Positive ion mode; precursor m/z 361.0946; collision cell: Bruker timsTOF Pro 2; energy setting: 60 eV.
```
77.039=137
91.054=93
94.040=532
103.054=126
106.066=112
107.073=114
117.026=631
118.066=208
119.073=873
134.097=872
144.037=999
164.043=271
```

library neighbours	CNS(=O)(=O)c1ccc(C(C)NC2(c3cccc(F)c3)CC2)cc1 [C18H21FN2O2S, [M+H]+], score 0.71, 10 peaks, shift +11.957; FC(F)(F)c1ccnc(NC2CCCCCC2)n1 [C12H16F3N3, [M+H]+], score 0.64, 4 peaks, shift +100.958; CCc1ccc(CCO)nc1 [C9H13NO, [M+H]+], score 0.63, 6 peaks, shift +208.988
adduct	[M+H]+
neutral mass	360.0868
formula	C14H15F3N4O2S
rdbe	8
smiles	CNS(=O)(=O)c1ccc(C(C)Nc2nccc(C(F)(F)F)n2)cc1
